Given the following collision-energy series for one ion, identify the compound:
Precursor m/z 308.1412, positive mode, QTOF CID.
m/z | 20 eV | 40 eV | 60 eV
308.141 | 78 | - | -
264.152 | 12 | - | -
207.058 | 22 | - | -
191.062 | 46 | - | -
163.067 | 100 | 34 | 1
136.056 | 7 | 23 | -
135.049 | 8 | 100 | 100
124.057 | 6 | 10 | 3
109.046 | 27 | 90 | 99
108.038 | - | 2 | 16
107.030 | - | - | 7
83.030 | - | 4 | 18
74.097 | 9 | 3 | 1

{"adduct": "[M+H]+", "fragments": "264.152 C14H19FN3O+; 207.058 C10H8FN2O2+; 191.062 C10H8FN2O+; 163.067 C9H8FN2+; 109.046 C7H6F+; 108.038 C7H5F+", "formula": "C15H18FN3O3", "smiles": "CCN(CC)C(=O)Cn1c(Cc2ccc(F)cc2)noc1=O", "name": "N,N-diethyl-2-{3-[(4-fluorophenyl)methyl]-5-oxo-4,5-dihydro-1,2,4-oxadiazol-4-yl}acetamide"}
